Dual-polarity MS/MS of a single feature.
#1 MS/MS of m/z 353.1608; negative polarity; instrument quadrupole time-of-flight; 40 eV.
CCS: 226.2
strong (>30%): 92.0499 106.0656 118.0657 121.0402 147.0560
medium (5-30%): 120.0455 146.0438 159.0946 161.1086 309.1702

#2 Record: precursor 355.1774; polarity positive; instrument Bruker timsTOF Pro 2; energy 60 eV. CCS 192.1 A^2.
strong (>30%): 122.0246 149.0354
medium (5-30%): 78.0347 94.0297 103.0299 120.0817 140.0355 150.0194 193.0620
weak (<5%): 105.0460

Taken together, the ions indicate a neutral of 354.1681 from 353.1608 as [M-H]-, 354.1701 from 355.1774 as [M+H]+.
Determine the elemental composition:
C19H22N4O3
Which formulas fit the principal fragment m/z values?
from the [M-H]- precursor, 147.0560 C8H7N2O-; 121.0402 C6H5N2O-; 118.0657 C8H8N-; 106.0656 C7H8N-; 92.0499 C6H6N-
Identified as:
6-{[2-(4-phenylpiperazin-1-yl)ethyl]carbamoyl}pyridine-3-carboxylic acid
Resolved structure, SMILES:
O=C(O)c1ccc(C(=O)NCCN2CCN(c3ccccc3)CC2)nc1
